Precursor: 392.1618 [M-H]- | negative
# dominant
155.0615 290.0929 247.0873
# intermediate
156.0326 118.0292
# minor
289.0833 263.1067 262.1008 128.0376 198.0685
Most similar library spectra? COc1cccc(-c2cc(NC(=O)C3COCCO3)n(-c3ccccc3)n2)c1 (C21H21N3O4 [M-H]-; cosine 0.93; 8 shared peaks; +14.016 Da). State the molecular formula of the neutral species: C22H23N3O4. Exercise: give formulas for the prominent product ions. 290.0929 C17H12N3O2-, 247.0873 C16H11N2O-, 155.0615 C10H7N2-. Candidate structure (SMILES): COc1cccc(-c2cc(NC(=O)C3COCCO3)n(-c3ccc(C)cc3)n2)c1. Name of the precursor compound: N-[3-(3-methoxyphenyl)-1-(4-methylphenyl)-1H-pyrazol-5-yl]-1,4-dioxane-2-carboxamide. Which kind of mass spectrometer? Bruker timsTOF Pro 2. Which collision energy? 60 eV. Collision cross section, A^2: 206.9.
